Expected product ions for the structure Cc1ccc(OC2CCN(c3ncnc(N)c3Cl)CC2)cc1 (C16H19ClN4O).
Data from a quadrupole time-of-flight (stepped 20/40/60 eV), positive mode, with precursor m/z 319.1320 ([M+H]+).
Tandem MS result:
Peak m/z | rel. int. | label
129.010 | 9 | 
135.068 | 3 | 
143.025 | 13 | 
147.068 | 3 | 
153.010 | 2 | 
157.029 | 14 | C5H6ClN4+
169.029 | 3 | C6H6ClN4+
170.037 | 15 | 
177.114 | 28 | 
183.045 | 3 | C7H8ClN4+
211.076 | 6 | C9H12ClN4+
212.083 | 4 | 
319.134 | 100 | C16H20ClN4O+
Ion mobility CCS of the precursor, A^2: 180.3
